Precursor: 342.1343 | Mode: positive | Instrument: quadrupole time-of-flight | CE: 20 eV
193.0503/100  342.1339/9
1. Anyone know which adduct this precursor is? [M+H]+
2. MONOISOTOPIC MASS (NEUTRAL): 341.1263
3. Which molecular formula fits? C19H19NO5
4. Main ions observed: 193.0503 C10H9O4+
5. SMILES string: COc1cc(C(=O)NCC2Cc3ccccc3O2)cc2c1OCCO2
